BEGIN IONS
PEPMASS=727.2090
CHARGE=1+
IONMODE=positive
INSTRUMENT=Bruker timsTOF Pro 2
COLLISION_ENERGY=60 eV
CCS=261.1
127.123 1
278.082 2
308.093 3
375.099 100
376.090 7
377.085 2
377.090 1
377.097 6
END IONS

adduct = [2M+Na]+
formula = C16H20N2O5S
smiles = NC(=O)C12CCOCC1CN(S(=O)(=O)c1cccc3c1OCC3)C2
